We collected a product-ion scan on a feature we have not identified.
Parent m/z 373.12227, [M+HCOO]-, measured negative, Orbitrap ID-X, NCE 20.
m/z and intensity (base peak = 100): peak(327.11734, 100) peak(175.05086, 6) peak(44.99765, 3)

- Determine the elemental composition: C18H20N2O2S
- Best-matching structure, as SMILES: CC(=O)Nc1cccc(NC(=O)C2(c3cccs3)CCCC2)c1
